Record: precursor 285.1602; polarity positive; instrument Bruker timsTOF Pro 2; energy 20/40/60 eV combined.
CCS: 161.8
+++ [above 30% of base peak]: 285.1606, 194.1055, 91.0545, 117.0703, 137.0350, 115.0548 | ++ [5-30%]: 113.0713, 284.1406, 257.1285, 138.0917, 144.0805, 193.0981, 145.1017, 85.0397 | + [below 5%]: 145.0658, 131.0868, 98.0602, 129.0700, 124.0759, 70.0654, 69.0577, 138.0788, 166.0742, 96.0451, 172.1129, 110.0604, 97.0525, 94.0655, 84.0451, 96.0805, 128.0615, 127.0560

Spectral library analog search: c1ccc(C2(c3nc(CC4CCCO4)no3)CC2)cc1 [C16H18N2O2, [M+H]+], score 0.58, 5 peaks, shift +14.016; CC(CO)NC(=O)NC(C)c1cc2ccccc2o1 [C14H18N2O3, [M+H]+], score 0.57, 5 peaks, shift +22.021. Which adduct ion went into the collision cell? [M+H-CH3OH]+. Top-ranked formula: C18H24N2O3. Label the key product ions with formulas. 257.1285 C15H17N2O2+, 194.1055 C10H14N2O2+, 138.0917 C8H12NO+, 137.0350 C6H5N2O2+, 117.0703 C9H9+, 115.0548 C9H7+, 113.0713 C5H9N2O+, 91.0545 C7H7+. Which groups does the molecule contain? amide, methoxy, carbamate, benzene ring, pyrrolidine. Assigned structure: COC(=O)N1CCC(NC(=O)C2(Cc3ccccc3)CCC2)C1.
